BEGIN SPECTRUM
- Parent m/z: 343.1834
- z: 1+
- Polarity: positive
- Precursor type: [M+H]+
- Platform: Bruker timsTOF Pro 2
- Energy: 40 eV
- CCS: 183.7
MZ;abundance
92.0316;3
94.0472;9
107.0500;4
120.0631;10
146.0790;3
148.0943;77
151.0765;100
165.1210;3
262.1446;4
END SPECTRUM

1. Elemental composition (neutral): C17H24F2N2O3
2. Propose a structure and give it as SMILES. COc1ccc(CC(=O)NC2CCN(CC(F)F)CC2)cc1OC
